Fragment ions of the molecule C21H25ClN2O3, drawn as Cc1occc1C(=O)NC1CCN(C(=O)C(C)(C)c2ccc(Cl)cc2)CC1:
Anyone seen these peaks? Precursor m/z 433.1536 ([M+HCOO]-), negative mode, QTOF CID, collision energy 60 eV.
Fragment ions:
strong (>30%): 81.0332 [C5H5O-] 123.0322 124.0398 [C6H6NO2-] 150.0556 [C8H8NO2-]
medium (5-30%): 108.0454 [C6H6NO-] 176.0716 [C10H10NO2-] 178.0883 [C10H12NO2-] 205.0979 [C11H13N2O2-] 205.1030 206.1054 317.1075 [C17H18ClN2O2-] 387.1429
weak (<5%): 150.0906 [C9H12NO-]
